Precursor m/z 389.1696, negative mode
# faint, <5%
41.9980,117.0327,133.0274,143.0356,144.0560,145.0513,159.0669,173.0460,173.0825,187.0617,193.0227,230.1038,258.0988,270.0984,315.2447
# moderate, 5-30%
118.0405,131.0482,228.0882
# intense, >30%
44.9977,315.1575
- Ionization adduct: [M+HCOO]-
- So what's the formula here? C15H20N8O2
- Precursor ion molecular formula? C16H21N8O4-
- Compound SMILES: CN(C)CC(=O)N1CCN(C(=O)c2ccc(-n3cnnn3)cn2)CC1
- Instrument: Orbitrap ID-X
- Energy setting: merged NCE 15/20/60
